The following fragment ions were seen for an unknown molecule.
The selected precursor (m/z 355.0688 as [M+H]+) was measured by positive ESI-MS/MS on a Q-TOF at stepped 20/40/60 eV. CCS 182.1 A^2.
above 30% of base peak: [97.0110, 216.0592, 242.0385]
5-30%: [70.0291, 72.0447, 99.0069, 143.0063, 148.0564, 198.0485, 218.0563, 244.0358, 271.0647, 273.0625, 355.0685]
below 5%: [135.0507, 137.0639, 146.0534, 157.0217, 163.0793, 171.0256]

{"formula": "C16H16ClFN2O2S", "smiles": "O=C(NCc1cccs1)N1CCOC(c2ccc(F)c(Cl)c2)C1", "name": "2-(3-chloro-4-fluorophenyl)-N-[(thiophen-2-yl)methyl]morpholine-4-carboxamide"}
